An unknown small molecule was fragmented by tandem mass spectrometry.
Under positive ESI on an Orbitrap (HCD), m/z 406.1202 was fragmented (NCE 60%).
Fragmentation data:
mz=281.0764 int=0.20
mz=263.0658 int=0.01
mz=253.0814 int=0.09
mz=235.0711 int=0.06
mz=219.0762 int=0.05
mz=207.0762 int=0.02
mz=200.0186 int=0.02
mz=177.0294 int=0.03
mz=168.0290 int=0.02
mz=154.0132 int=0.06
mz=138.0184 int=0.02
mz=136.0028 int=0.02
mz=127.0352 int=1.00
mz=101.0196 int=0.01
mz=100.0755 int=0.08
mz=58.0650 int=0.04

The [M+H]+ assignment implies a neutral mass of 406.1202 - 1.0073 = 405.1129 Da.
Taking C19H17F2N3O5 from the 86 candidates at 5 ppm (-1.7 ppm error, RDBE 12).
MS2 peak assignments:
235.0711 C11H11N2O4+, loss of C8H7F2NO
219.0762 C11H11N2O3+, loss of C8H7F2NO2
177.0294 C8H5N2O3+, loss of C11H13F2NO2
100.0755 C5H10NO+, loss of C14H8F2N2O4
58.0650 C3H8N+, loss of C16H10F2N2O5
Bond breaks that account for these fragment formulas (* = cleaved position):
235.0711 *c1cn2c(c(O)c1=O)C(=O)N1C(C)COC1C2
219.0762 *c1cn2c(c(*)c1=O)C(=O)N1C(C)COC1C2
100.0755 *CC1OCC(C)N1*
To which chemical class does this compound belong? Organoheterocyclic compounds > Pyridines and derivatives > Pyridinecarboxylic acids and derivatives
Result: Cabotegravir | C19H17F2N3O5 | CC1COC2Cn3cc(C(=O)NCc4ccc(F)cc4F)c(=O)c(O)c3C(=O)N12
